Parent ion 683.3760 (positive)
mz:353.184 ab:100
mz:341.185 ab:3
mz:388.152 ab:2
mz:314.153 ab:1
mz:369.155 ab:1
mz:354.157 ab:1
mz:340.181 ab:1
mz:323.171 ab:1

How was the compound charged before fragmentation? [2M+Na]+. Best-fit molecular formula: C19H26N2O3. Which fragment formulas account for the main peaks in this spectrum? 353.184 C19H26N2NaO3+. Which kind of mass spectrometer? Bruker timsTOF Pro 2. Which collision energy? 40 eV. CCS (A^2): 254.2.
